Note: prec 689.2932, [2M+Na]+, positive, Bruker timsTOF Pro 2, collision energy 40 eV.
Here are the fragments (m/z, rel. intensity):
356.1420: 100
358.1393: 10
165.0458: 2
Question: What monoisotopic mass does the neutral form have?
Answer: 333.1511
Question: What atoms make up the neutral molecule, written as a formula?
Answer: C17H23N3O2S
Question: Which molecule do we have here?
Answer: 3-methyl-3-[(2-methyl-1,3-thiazol-4-yl)methyl]-1-[1-(2-methylphenoxy)propan-2-yl]urea
Question: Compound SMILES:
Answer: Cc1nc(CN(C)C(=O)NC(C)COc2ccccc2C)cs1
